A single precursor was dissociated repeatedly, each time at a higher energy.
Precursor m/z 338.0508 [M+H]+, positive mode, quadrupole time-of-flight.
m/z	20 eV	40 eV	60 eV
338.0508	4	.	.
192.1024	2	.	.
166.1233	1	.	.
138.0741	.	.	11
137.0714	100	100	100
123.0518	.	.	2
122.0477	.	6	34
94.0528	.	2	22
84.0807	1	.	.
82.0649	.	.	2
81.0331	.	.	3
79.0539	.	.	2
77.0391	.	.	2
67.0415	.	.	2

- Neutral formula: C14H16BrN3O2
- Assigned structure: COc1ccc(Br)c(NC(=O)c2cc(C(C)C)[nH]n2)c1
